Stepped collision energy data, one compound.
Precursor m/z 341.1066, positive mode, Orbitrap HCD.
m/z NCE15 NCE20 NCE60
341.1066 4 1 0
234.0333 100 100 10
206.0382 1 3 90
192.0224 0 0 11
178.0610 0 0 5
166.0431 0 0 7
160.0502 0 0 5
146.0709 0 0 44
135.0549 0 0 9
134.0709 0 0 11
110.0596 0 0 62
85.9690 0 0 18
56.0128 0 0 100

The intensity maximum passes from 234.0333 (C10H8N3O2S+) at low energy to 56.0128 (C2H2NO+) at high energy.
Precursor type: [M+H]+. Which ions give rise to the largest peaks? 234.0333 C10H8N3O2S+, 206.0382 C9H8N3OS+, 192.0224 C8H6N3OS+, 134.0709 C7H8N3+, 56.0128 C2H2NO+. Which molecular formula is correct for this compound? C17H16N4O2S. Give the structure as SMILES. Cc1cccn2c(=O)nc(SCC(=O)N(C)c3ccccc3)nc12.
